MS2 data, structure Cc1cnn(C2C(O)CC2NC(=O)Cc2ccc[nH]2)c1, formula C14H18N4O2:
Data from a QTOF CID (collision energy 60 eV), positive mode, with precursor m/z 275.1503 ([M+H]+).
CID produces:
78.0347: 22
80.0502: 999
83.0610: 133
108.0450: 208
